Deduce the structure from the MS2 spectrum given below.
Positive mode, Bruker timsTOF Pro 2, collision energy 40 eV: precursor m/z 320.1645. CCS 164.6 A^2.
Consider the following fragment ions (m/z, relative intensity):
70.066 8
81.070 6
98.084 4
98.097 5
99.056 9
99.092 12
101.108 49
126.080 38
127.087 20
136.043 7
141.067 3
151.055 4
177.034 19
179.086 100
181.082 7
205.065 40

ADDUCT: [M+H]+
FRAGMENTS: 205.065 C7H13N2O3S+; 179.086 C6H15N2O2S+; 127.087 C6H11N2O+; 126.080 C6H10N2O+; 101.108 C5H13N2+; 99.092 C5H11N2+; 99.056 C4H7N2O+; 70.066 C4H8N+
FORMULA: C13H25N3O4S
RDBE: 3
SMILES: CC1(C)OCCC1NC(=O)N1CCCN(S(C)(=O)=O)CC1
